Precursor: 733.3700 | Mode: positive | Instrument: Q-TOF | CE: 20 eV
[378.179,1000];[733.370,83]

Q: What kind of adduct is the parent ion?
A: [2M+Na]+
Q: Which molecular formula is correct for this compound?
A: C20H25N3O3
